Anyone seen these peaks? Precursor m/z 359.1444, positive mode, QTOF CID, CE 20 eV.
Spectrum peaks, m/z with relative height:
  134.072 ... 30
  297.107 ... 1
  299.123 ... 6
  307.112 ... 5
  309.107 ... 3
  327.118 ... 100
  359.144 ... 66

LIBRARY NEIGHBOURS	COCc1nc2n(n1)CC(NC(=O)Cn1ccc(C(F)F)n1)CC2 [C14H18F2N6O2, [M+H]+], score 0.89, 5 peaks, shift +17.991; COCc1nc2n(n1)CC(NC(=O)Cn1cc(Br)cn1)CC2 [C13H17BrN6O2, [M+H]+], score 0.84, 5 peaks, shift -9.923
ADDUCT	[M+H]+
NEUTRAL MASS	358.1365
FORMULA	C14H17F3N6O2
PRECURSOR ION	C14H18F3N6O2+
FRAGMENTS	327.118 C13H14F3N6O+; 309.107 C13H12F3N6+; 307.112 C13H13F2N6O+; 299.123 C12H14F3N6+; 134.072 C7H8N3+
NEUTRAL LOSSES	CH4O (methanol) to 327.118
SMILES	COCc1nc2n(n1)CC(NC(=O)Cn1ccc(C(F)(F)F)n1)CC2
